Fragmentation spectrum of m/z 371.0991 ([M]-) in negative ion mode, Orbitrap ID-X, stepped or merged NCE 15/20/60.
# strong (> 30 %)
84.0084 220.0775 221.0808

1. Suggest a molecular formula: C20H18FNO3S
2. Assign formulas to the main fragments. 220.0775 C12H11FNO2-
